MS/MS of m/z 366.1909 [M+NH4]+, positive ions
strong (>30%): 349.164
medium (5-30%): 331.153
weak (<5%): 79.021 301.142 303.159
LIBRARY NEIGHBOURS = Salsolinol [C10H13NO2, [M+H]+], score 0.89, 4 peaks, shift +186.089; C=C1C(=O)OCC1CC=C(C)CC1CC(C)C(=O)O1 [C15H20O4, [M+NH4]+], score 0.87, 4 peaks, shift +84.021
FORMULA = C19H24O6
CLASS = Steroids and steroid derivatives / Steroid lactones
NP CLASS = Terpenoids / Triterpenoids
NAME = Eurycomalactone
SMILES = CC1=CC(=O)C(O)C2(C)C1CC(=O)C1(C)C3C(=O)OC(C3C)C(O)C12
INSTRUMENT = Orbitrap ID-X
COLLISION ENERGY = NCE 15
